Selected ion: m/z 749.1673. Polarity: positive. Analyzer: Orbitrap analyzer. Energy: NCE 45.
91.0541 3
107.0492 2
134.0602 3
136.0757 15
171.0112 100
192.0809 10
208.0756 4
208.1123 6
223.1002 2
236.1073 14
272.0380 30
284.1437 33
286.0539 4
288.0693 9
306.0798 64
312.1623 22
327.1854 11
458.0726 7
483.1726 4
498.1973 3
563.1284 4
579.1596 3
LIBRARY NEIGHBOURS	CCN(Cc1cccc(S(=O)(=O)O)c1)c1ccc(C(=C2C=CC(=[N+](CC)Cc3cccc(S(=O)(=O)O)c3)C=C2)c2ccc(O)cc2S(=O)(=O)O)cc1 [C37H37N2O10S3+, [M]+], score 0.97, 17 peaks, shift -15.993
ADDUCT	[M+H]+
FORMULA	C37H36N2O9S3
PRECURSOR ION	C37H37N2O9S3+
FRAGMENTS	288.0693 C15H14NO3S+; 272.0380 C14H10NO3S+; 171.0112 C7H7O3S+
DIAGNOSTIC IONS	91.0541 = benzyl/tropylium
NAME	Brillant blue
SMILES	CCN(Cc1cccc(S(=O)(=O)[O-])c1)c1ccc(C(=C2C=CC(=[N+](CC)Cc3cccc(S(=O)(=O)O)c3)C=C2)c2ccccc2S(=O)(=O)O)cc1
